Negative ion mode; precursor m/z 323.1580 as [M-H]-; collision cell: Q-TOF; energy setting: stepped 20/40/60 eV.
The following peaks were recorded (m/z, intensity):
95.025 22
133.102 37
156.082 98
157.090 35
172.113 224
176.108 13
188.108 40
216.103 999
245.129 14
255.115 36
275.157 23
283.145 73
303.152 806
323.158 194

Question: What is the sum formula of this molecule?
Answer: C17H22F2N2O2
Question: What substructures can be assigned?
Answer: amide, benzene ring
Question: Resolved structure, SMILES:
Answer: CC(C)(C)c1ccc(C(=O)NCC(=O)N2CCC2C(F)F)cc1
Question: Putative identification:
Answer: 4-tert-butyl-N-{2-[2-(difluoromethyl)azetidin-1-yl]-2-oxoethyl}benzamide
